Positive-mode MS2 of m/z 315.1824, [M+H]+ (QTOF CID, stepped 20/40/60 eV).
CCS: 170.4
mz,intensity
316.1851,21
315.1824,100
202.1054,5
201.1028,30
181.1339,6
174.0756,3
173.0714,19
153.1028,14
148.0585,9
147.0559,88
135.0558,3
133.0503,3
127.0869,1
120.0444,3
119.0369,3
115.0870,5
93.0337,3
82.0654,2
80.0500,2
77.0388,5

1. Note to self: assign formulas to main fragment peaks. 201.1028 C12H13N2O+, 181.1339 C10H17N2O+, 173.0714 C10H9N2O+, 153.1028 C8H13N2O+, 147.0559 C8H7N2O+, 120.0444 C7H6NO+, 115.0870 C5H11N2O+, 77.0388 C6H5+
2. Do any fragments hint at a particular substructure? 77.0388 = phenyl
3. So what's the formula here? C17H22N4O2
4. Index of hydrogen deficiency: 9
5. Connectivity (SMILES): CCN1CCN(C2CCN(c3nc4ccccc4o3)CC2)C1=O
